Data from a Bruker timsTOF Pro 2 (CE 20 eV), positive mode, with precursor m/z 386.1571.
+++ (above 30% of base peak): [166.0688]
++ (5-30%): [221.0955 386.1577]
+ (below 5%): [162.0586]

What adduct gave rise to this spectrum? [M+H]+
Possible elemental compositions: C17H24F5NOS (-0.1 ppm), C17H27N3O3S2 (+1.1 ppm), C19H26Cl2FN3 (+2.7 ppm), C11H25FN7O3PS (+9.6 ppm); 93 CHNOPSFCl formulas within 10 ppm
What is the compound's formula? C17H27N3O3S2
Report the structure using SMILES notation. C1CC(N(C)CC(=O)N(C)C2CCCc3nc(CC)sc32)CS1(=O)=O
